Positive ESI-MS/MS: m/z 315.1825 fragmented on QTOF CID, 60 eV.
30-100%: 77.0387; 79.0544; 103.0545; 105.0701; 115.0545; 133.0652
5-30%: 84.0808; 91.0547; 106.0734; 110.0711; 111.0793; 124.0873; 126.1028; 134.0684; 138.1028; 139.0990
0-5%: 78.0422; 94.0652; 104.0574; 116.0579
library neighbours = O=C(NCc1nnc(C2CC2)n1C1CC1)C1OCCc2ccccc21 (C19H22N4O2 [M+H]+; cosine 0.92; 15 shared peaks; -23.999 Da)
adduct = [M+H]+
candidate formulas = C11H28Cl2N6 (-0.1 ppm), C17H22N4O2 (+3.0 ppm), C9H27ClN8S (-5.0 ppm), C12H23ClN8 (+5.7 ppm), C22H22N2 (-9.8 ppm); 28 CHNOPSFCl formulas within 10 ppm
formula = C17H22N4O2
smiles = CC(C)c1nnc(CNC(=O)C2OCCc3ccccc32)n1C
